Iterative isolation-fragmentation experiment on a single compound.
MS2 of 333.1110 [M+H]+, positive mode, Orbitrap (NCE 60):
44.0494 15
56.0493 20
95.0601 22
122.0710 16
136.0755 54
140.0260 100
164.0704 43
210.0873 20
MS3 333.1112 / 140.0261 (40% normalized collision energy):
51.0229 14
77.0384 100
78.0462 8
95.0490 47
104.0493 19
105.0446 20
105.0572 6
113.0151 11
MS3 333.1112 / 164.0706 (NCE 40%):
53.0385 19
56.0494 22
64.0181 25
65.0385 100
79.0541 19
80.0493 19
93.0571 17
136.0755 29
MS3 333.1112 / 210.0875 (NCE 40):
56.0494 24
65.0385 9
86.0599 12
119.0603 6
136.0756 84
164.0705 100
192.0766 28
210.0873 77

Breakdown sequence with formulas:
C16H18ClN4O2+, minus C9H11N3O2 gives C7H7ClN+
Formula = C16H17ClN4O2
Smiles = Cc1ccc(NC(=O)c2ccc(N3CCOCC3)nn2)cc1Cl
